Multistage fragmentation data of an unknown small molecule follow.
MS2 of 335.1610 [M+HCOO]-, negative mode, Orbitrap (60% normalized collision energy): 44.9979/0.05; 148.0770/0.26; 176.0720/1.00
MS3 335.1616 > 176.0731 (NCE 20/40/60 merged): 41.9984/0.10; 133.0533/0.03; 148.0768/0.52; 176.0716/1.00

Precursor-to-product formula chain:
C17H23N2O5- -(C7H13NO3)-> C10H10NO2-
formula	C16H22N2O3
smiles	COc1cc(C)c(NC(=O)C2CCCC(=O)N2)c(C)c1C
